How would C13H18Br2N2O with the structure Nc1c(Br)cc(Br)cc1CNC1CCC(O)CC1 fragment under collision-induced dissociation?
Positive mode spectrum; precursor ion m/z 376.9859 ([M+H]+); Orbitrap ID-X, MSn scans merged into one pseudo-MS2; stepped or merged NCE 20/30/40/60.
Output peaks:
#Mass	Relative intensity
51.023	5
77.038	7
79.054	3
81.070	12
95.049	6
103.042	3
104.049	53
116.107	21
155.957	5
181.960	13
182.968	38
261.886	100
376.986	4
